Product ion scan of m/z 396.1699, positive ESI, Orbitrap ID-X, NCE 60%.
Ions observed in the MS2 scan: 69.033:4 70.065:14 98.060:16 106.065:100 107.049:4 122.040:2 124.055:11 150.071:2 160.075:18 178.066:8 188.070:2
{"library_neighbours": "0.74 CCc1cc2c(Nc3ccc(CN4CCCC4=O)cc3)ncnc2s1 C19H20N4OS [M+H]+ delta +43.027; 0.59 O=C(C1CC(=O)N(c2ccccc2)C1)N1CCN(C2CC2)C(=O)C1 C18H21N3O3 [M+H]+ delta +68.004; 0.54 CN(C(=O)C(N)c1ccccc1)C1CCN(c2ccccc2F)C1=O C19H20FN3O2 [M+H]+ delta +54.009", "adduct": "[M+H]+", "formula": "C22H22FN3O3", "smiles": "O=C(Nc1ccc(CN2CCCC2=O)cc1)C1CC(=O)N(c2ccccc2F)C1"}
